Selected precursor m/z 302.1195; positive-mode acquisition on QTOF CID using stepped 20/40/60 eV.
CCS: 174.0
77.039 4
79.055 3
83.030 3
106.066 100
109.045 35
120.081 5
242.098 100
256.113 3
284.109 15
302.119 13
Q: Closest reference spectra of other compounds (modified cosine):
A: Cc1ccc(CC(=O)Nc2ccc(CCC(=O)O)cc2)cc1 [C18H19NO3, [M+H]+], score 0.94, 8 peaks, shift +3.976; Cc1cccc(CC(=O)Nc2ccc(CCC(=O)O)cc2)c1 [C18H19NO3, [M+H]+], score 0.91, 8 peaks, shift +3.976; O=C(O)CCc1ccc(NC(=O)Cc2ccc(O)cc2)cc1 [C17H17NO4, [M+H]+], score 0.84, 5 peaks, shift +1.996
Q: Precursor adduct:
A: [M+H]+
Q: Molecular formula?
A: C17H16FNO3
Q: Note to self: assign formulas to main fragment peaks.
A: 284.109 C17H15FNO2+; 242.098 C15H13FNO+; 109.045 C7H6F+
Q: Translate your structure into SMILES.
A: O=C(O)CCc1ccc(NC(=O)Cc2ccc(F)cc2)cc1
Q: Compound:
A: 3-{4-[2-(4-fluorophenyl)acetamido]phenyl}propanoic acid
